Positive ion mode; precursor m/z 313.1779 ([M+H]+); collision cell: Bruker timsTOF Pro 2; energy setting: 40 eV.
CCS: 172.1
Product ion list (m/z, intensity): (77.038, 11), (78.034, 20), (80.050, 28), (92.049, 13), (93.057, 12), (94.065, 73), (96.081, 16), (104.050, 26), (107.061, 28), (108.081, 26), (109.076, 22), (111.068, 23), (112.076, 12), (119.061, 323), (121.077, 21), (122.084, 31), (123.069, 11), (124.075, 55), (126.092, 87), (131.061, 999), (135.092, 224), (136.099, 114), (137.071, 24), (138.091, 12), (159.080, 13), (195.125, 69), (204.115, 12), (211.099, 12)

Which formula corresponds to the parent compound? C16H20N6O. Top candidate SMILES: COC1CN(Cc2cccc3nccn23)CC1c1cn(C)nn1.
